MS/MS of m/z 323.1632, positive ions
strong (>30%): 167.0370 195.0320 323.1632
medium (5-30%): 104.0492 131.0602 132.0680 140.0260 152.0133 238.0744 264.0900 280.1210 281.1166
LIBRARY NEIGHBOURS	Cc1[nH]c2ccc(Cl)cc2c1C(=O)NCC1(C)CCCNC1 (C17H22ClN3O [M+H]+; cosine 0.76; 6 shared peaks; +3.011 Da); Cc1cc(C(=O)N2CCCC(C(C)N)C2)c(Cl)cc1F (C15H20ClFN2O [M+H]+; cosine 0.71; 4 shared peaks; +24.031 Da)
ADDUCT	[M+H]+
NEUTRAL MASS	322.1560
FORMULA	C16H23ClN4O
FRAGMENTS	238.0744 C11H13ClN3O+, 195.0320 C9H8ClN2O+, 167.0370 C8H8ClN2+, 132.0680 C8H8N2+, 131.0602 C8H7N2+
RDBE	7
SMILES	CC(C)N1CCN(C(=O)c2cc(NC3CC3)ncc2Cl)CC1
INSTRUMENT	Orbitrap ID-X
COLLISION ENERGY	merged NCE 20/45/60
